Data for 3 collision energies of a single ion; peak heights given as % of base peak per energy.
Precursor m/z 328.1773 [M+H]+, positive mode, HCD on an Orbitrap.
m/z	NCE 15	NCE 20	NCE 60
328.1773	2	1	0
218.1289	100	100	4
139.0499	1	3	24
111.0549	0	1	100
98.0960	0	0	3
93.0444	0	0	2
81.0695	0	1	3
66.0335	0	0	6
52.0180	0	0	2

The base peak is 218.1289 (C12H16N3O+) when the collision energy is low and 111.0549 (C5H7N2O+) when it is high.
So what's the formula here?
C17H21N5O2
Structure, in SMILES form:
Cc1cnc(C(=O)N2CCC(COc3ccc(C)nn3)CC2)cn1
